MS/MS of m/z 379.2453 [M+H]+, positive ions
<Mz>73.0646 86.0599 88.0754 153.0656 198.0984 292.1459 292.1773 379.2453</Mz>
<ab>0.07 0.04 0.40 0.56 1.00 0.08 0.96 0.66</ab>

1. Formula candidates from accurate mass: C18H30N6O3 (+0.2 ppm), C20H33F3O3 (-0.4 ppm), C16H35N4O4P (-4.1 ppm); 15 CHNOPSFCl formulas within 5 ppm
2. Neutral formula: C18H30N6O3
3. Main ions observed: 292.1773 C14H22N5O2+; 198.0984 C7H12N5O2+; 153.0656 C7H9N2O2+; 88.0754 C4H10NO+; 86.0599 C4H8NO+; 73.0646 C4H9O+
4. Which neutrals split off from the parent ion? C4H9NO (morpholine) to 292.1773
5. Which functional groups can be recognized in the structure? amide, tertiary amine, morpholine
6. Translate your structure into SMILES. O=C(NCC1(N2CCOCC2)CCCCC1)c1cn(CC(=O)N(C)C)nn1
7. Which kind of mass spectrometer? Orbitrap ID-X
8. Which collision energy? NCE 20
